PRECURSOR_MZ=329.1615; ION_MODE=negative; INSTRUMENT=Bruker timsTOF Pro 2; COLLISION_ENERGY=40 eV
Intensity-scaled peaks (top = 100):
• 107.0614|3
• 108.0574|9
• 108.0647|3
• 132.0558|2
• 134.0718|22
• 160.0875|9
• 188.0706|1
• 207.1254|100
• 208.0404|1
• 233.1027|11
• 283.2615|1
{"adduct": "[M-H]-", "candidate_formulas": "C15H24F2N4S (-0.6 ppm), C17H22N4O3 (-1.3 ppm), C17H25ClF2N2 (+4.1 ppm), C11H27ClN4O5 (+5.4 ppm), C13H26N6S2 (+8.3 ppm); 40 CHNOPSFCl formulas within 10 ppm", "formula": "C17H22N4O3", "groups": "amide; furan; pyrimidine", "smiles": "Cc1nccc(NC2COCCC2NC(=O)Cc2occc2C)n1", "name": "2-(3-methylfuran-2-yl)-N-[(3S,4S)-3-[(2-methylpyrimidin-4-yl)amino]oxan-4-yl]acetamide"}
